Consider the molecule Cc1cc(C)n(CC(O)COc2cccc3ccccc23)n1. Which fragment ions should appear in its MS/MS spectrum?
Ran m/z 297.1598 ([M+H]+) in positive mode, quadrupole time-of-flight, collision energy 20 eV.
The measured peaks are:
High | 153.103	297.160
Mid | 97.076	183.081
Low | 109.076	110.084	279.149
CCS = 167.7
